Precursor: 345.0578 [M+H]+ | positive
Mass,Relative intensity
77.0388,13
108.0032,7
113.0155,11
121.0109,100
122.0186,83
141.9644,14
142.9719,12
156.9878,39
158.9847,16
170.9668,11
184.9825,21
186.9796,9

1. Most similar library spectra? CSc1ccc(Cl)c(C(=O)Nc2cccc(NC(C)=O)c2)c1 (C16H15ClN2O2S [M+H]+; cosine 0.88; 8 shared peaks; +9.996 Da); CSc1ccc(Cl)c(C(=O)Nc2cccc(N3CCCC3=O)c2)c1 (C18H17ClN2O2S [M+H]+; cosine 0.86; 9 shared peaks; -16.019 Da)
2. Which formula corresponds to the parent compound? C16H13ClN4OS
3. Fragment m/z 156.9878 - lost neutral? C9H8N4O
4. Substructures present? amide; thioether; benzene ring; aryl chloride
5. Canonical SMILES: CSc1ccc(Cl)c(C(=O)Nc2cccc(-c3nnc[nH]3)c2)c1
6. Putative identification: 2-chloro-5-(methylsulfanyl)-N-[3-(4H-1,2,4-triazol-3-yl)phenyl]benzamide
7. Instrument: Bruker timsTOF Pro 2
8. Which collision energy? 60 eV
9. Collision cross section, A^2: 189.3
